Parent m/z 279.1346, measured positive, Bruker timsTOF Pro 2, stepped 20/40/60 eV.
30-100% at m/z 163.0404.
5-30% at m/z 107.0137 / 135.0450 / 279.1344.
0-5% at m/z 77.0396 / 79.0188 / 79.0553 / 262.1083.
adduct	[M+H]+
precursor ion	C14H19N2O4+
formula	C14H18N2O4
groups	amide, primary amine, benzene ring, morpholine
smiles	c1cc2c(cc1C(=O)N1CCOC(CN)C1)OCCO2
